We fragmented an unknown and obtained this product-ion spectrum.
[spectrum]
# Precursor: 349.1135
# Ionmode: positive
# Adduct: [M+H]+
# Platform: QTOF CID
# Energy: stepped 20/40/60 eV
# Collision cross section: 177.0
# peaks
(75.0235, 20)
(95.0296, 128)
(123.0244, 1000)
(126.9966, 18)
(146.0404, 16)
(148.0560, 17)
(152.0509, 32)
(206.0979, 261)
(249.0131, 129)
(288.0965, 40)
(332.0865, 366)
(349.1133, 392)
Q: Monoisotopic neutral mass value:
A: 348.1056
Q: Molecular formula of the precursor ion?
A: C16H18FN4O2S+
Q: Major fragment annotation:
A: 332.0865 C16H15FN3O2S+; 288.0965 C15H15FN3S+; 206.0979 C12H13FNO+; 123.0244 C7H4FO+; 95.0296 C6H4F+
Q: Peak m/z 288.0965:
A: C15H15FN3S+
Q: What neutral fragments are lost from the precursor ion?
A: H3N (ammonia) to 332.0865
Q: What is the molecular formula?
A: C16H17FN4O2S
Q: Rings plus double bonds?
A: 10
Q: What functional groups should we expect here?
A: amide, aniline nitrogen, benzene ring, piperidine, thiazole, aryl fluoride
Q: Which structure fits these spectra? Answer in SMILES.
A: NC(=O)c1csc(NC2CCN(C(=O)c3ccccc3F)CC2)n1
